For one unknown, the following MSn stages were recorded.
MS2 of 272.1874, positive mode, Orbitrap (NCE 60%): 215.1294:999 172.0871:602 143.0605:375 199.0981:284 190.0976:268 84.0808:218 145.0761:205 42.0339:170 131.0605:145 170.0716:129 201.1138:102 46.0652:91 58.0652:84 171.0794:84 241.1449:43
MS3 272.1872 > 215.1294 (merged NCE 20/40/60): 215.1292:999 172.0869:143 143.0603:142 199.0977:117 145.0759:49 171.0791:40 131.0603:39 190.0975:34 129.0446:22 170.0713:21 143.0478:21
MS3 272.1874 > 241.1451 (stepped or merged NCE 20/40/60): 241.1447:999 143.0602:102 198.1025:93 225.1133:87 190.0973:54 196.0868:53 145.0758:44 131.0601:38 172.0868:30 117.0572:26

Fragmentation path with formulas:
C15H22N5+ -(C3H7N)-> C12H15N4+
C15H22N5+ -(CH5N)-> C14H17N4+
1. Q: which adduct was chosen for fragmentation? [M+H]+
2. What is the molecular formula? C15H21N5
3. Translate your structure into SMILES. CN1CCN(c2nc(N(C)C)c3ccccc3n2)CC1
